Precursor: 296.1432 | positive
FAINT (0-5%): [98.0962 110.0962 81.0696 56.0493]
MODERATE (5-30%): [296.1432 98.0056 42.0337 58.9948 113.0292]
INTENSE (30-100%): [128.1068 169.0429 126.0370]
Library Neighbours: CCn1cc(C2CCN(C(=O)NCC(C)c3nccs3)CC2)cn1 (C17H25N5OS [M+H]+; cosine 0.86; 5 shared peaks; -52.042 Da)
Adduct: [M+H]+
Neutral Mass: 295.1354
Candidate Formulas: C22H17N (-0.6 ppm), C14H21N3O2S (+1.6 ppm), C9H16F3N7O (-3.1 ppm), C12H23FNO4P (+3.6 ppm); 13 CHNOPSFCl formulas within 5 ppm
Formula: C14H21N3O2S
Rdbe: 6
Smiles: C1CC2(CCO2)CCN1C(=O)NCC(C)c1nccs1
Instrument: Orbitrap ID-X
Collision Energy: NCE 15/20/30/60 merged
